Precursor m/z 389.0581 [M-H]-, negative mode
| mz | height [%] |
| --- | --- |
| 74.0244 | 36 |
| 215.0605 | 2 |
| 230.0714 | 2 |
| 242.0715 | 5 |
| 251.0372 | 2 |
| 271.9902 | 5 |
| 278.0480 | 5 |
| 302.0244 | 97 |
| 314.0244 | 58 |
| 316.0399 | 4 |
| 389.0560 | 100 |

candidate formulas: C18H16Cl2N4O2 (+0.9 ppm), C11H9F3N8O5 (+1.5 ppm), C13H21ClFO8P (+1.8 ppm), C12H16ClF4N4O2P (+4.7 ppm); 109 CHNOPSFCl formulas within 5 ppm
formula: C18H16Cl2N4O2
precursor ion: C18H15Cl2N4O2-
fragments: 316.0399 C16H12Cl2N3-; 314.0244 C16H10Cl2N3-; 302.0244 C15H10Cl2N3-; 278.0480 C16H9ClN3-; 74.0244 C2H4NO2-
smiles: Nc1ccc(-c2cc(Cl)c(Cl)c3[nH]c4c(c23)CN(C(=O)CO)CC4)cn1
instrument: Orbitrap ID-X, MSn scans merged into one pseudo-MS2
collision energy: NCE 20/30/40/60 merged
